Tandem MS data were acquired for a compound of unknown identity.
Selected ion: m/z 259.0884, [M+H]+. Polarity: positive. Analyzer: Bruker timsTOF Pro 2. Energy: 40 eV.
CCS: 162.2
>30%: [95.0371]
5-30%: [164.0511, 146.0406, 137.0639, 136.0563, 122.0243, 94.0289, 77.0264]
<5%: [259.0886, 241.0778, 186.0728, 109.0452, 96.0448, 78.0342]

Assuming [M+H]+, what neutral mass results? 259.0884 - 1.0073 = 258.0811 Da.
Filtering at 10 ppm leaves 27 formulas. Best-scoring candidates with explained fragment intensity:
C6H13ClF2N6O +1.5 ppm, 84%
C11H12F2N2O3 -1.8 ppm, 92%
C14H11FN2O2 +2.6 ppm, 99%
C7H8F2N8O +8.6 ppm, 91%
We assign C14H11FN2O2, which fits the MS/MS peaks best (+2.6 ppm; RDBE = 10).
Main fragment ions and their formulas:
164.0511 C9H7FNO+, loss of C5H5NO
146.0406 C9H5FN+, loss of C5H7NO2
137.0639 C8H8FN+, loss of C6H4NO2
136.0563 C8H7FN+, loss of C6H5NO2
122.0243 C6H4NO2+, loss of C8H8FN
95.0371 C5H5NO+, loss of C9H7FNO
94.0289 C5H4NO+, loss of C9H8FNO
Fragment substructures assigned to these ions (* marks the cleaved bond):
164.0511 *C(=O)N1CCc2ccc(F)cc21
137.0639 *N1CCc2ccc(F)cc21
136.0563 *N1CCc2ccc(F)cc21
122.0243 *C(=O)c1cc[nH]c(=O)c1
Best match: c1cc(F)cc2c1CCN2C(=O)c1cc[nH]c(=O)c1 [C14H11FN2O2]
